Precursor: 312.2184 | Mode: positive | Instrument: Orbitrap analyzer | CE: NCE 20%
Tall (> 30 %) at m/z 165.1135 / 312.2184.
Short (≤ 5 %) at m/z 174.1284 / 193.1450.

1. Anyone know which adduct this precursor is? [M+H]+
2. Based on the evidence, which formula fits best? C18H25N5
3. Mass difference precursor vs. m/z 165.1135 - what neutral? C10H13N
4. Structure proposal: CCNc1ccnc(N2CCN(CCc3ccccc3)CC2)n1
5. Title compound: N-ethyl-2-[4-(2-phenylethyl)piperazin-1-yl]pyrimidin-4-amine
